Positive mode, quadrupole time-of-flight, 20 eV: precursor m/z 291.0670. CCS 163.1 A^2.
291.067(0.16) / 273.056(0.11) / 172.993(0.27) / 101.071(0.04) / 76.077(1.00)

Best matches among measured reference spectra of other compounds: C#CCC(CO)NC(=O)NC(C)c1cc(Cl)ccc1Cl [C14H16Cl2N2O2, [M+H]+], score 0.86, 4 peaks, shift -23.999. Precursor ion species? [M+H]+. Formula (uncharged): C12H16Cl2N2O2. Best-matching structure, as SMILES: C(C)(O)CNC(=O)NC(C)c1cc(Cl)ccc1Cl.
